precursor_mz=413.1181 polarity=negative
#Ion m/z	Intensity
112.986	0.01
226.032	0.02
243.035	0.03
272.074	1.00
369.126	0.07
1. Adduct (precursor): [M-H]-
2. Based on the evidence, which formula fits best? C21H22N2O5S
3. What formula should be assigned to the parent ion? C21H21N2O5S-
4. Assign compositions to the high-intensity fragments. 369.126 C20H21N2O3S-, 272.074 C15H14NO2S-
5. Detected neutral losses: CO2 (carbon dioxide) to 369.126
6. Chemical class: Amino acids, peptides, and analogues
7. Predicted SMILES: CCOc1ccc2ccccc2c1C(=O)NC1C(=O)N2C1SC(C)(C)C2C(=O)O
8. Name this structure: nafcillin
9. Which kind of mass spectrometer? Orbitrap ID-X
10. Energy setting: 15% (normalized)
